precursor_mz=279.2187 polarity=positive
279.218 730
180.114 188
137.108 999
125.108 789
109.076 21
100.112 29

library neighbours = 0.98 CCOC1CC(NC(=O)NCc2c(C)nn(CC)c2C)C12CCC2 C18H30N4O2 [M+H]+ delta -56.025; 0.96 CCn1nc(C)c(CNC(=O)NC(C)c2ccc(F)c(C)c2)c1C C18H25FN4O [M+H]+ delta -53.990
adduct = [M+H]+
formula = C15H26N4O
rdbe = 5
smiles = CCn1nc(C)c(CNC(=O)NC2(C(C)C)CC2)c1C
name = 1-[(1-ethyl-3,5-dimethyl-1H-pyrazol-4-yl)methyl]-3-[1-(propan-2-yl)cyclopropyl]urea
instrument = Bruker timsTOF Pro 2
collision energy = 20 eV
ccs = 171.2
